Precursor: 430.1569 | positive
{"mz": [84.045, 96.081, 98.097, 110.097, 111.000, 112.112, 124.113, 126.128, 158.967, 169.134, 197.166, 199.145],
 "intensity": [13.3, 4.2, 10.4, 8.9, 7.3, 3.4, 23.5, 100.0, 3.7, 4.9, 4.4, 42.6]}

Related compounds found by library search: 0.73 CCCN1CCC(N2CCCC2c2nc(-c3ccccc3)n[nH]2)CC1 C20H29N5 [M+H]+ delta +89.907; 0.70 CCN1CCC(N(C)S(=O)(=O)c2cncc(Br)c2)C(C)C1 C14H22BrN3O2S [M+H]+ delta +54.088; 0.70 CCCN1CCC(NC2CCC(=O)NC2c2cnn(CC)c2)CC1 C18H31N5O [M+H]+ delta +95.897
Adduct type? [M+H]+
Monoisotopic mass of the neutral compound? 429.1489
Assigned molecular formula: C19H28ClN3O4S
Calculated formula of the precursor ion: C19H29ClN3O4S+
Annotate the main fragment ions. 199.145 C10H19N2O2+, 126.128 C8H16N+, 124.113 C8H14N+, 98.097 C6H12N+, 84.045 C4H6NO+
Which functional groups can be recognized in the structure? amide, tertiary amine, sulfonamide, benzene ring, piperidine, morpholine, aryl chloride
What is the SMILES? c1cccc(Cl)c1S(=O)(=O)N1CCOC(C(=O)NCC2(C)CCN(C)CC2)C1
Instrument: Bruker timsTOF Pro 2
Energy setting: 60 eV
Collision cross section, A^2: 190.1
